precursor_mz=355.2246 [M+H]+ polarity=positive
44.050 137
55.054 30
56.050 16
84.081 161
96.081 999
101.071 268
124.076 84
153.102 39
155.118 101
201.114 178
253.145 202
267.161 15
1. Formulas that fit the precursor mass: C19H26N6O (+1.5 ppm), C11H30N8O3S (+3.3 ppm), C18H31ClN4O (-3.7 ppm); 17 CHNOPSFCl formulas within 5 ppm
2. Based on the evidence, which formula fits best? C19H26N6O
3. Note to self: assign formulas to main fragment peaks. 253.145 C15H17N4+, 201.114 C11H13N4+, 101.071 C4H9N2O+, 96.081 C6H10N+, 84.081 C5H10N+
4. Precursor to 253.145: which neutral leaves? C4H10N2O
5. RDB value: 10
6. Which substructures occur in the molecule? amide, tertiary amine, pyridine, piperidine, pyrimidine
7. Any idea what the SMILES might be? CCc1cc(NC2CCN(CC(=O)NC)CC2)nc(-c2ccncc2)n1
8. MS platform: Orbitrap ID-X
9. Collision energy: NCE 45%
